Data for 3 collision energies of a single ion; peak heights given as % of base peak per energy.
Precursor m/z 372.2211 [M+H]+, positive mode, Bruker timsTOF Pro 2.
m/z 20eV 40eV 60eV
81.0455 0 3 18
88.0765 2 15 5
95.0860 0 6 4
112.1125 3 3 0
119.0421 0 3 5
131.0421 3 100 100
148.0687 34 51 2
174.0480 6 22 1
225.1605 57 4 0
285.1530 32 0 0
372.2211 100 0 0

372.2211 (C17H28F2N5O2+) dominates at low energy and 131.0421 (C5H5F2N2+) at high energy.
fragments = 285.1530 C13H19F2N4O+; 225.1605 C12H21N2O2+; 174.0480 C6H6F2N3O+; 148.0687 C5H8F2N3+; 131.0421 C5H5F2N2+; 88.0765 C4H10NO+
formula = C17H27F2N5O2
name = 3-{[1-(difluoromethyl)-1H-imidazol-2-yl]methyl}-1-{[1-(morpholin-4-yl)cyclohexyl]methyl}urea
smiles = O=C(NCc1nccn1C(F)F)NCC1(N2CCOCC2)CCCCC1
